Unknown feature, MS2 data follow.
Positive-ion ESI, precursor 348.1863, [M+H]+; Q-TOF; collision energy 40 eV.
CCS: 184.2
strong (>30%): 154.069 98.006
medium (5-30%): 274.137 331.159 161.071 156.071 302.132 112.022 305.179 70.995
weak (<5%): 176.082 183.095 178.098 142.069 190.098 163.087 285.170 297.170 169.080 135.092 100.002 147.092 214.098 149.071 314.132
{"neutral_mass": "347.1780", "precursor_ion": "C17H26N5OS+", "fragments": "331.159 C17H23N4OS+; 274.137 C15H20N3S+; 161.071 C9H9N2O+; 154.069 C8H12NS+; 98.006 C4H4NS+", "neutral_losses": "H3N (ammonia) to 331.159", "formula": "C17H25N5OS", "rdbe": "8", "groups": "amide, secondary amine, pyrazole, thiazole", "smiles": "c1nn2c(c1C(N)=O)CC(CNCc1csc(C(C)(C)C)n1)CC2"}
